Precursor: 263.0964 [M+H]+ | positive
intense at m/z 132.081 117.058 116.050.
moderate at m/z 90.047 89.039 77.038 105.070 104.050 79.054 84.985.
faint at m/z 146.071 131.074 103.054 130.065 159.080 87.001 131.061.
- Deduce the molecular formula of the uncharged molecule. C12H14N4OS
- Determine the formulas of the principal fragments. 90.047 C7H6+; 89.039 C7H5+; 77.038 C6H5+
- Are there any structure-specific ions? 77.038 = phenyl
- Elucidated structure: c1cc(CC)ccc1-c1nnc(SCC(N)=O)[nH]1
- Instrument: Bruker timsTOF Pro 2
- Which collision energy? 60 eV
- CCS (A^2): 161.1
